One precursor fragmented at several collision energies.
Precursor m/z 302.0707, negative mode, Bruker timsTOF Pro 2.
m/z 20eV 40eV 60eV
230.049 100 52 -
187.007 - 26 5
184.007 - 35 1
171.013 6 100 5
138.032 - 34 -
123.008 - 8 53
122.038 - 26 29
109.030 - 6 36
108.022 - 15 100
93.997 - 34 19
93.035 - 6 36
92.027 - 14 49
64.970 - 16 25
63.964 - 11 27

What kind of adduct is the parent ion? [M-H]-
Which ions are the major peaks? 230.049 C9H12NO4S-; 187.007 C7H7O4S-; 184.007 C7H6NO3S-; 171.013 C7H7O3S-; 122.038 C7H6O2-; 93.997 CH4NO2S-; 93.035 C6H5O-; 92.027 C6H4O-
Formula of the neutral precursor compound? C12H17NO6S
Canonical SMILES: COc1cccc(S(=O)(=O)N(C)CCC(=O)O)c1OC
Exam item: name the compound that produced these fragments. 3-(N-methyl-2,3-dimethoxybenzenesulfonamido)propanoic acid
